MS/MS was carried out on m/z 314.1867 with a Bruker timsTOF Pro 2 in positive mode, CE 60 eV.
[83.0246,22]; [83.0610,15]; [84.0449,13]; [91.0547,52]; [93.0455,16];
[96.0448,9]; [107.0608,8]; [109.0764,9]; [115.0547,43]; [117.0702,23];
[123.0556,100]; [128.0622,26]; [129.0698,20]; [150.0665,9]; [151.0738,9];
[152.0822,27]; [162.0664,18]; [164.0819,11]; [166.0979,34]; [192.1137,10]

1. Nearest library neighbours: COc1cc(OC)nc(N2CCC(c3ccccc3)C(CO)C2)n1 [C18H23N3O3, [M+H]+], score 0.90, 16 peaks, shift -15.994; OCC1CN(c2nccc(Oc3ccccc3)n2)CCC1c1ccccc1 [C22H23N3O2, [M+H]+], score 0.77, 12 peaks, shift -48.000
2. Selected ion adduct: [M+H]+
3. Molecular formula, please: C18H23N3O2
4. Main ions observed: 123.0556 C6H7N2O+, 115.0547 C9H7+, 91.0547 C7H7+
5. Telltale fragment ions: 91.0547 = benzyl/tropylium
6. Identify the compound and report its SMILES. n1c(C)cc(OC)nc1N1CCC(c2ccccc2)C(CO)C1
